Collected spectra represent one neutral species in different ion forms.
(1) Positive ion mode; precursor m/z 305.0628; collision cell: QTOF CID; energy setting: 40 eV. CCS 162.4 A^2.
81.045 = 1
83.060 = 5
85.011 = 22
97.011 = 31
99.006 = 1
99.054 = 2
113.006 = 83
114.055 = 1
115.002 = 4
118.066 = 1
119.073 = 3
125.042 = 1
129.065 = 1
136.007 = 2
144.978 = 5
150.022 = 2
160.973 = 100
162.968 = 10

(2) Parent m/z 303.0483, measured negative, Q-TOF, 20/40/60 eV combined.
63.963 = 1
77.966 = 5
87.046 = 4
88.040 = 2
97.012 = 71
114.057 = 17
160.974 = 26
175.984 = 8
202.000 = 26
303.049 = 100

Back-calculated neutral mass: 304.0555 from 305.0628 as [M+H]+; 304.0556 from 303.0483 as [M-H]-.
1. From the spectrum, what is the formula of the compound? C11H16N2O4S2
2. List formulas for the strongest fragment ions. from the [M+H]+ precursor, 160.973 C5H5O2S2+; 144.978 C5H5OS2+; 97.011 C5H5S+; 85.011 C4H5S+; 83.060 C4H7N2+
3. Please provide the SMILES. COCC(=O)NC1CN(S(=O)(=O)c2ccc(C)s2)C1
